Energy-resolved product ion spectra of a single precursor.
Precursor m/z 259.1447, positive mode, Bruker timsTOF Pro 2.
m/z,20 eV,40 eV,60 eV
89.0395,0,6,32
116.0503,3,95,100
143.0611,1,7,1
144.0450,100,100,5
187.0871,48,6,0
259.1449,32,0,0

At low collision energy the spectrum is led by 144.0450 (C9H6NO+); at high energy, 116.0503 (C8H6N+) takes over.
1. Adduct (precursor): [M+H]+
2. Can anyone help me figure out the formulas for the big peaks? 187.0871 C11H11N2O+, 144.0450 C9H6NO+, 116.0503 C8H6N+
3. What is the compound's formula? C15H18N2O2
4. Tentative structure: c1cc2c(C(=O)N3CCOCC3(C)C)cccc2[nH]1
